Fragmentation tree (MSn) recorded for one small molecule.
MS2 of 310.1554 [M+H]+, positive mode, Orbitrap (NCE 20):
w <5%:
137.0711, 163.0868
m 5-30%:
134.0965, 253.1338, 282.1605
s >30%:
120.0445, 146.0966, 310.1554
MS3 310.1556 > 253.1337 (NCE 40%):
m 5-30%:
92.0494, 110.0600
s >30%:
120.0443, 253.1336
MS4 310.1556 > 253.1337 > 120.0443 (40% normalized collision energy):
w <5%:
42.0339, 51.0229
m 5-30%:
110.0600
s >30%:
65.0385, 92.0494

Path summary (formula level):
C18H20N3O2+ -(C2H3NO)-> C16H17N2O+ -(C9H11N)-> C7H6NO+
Q: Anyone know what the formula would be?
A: C18H19N3O2
Q: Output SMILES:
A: Cc1ccc(N2CCN(C(=O)c3ccc(C)nc3)CC2=O)cc1
